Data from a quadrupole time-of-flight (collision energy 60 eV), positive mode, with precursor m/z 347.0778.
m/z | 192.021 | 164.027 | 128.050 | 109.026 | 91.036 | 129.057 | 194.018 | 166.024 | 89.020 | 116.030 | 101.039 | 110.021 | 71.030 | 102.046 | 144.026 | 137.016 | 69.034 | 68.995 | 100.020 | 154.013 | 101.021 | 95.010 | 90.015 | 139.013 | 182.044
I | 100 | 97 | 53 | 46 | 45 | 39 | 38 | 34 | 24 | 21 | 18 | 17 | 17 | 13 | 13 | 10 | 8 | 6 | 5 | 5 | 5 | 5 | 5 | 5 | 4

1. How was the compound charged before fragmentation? [M+H]+
2. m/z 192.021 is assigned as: C10H7ClNO+
3. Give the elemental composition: C15H14ClF3N2O2
4. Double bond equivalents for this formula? 8
5. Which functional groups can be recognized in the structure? amide; alcohol; benzene ring; indole; pyrrolidine; trifluoromethyl; aryl chloride
6. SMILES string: Cc1[nH]c2ccc(Cl)cc2c1C(=O)N1CCC(O)(C(F)(F)F)C1
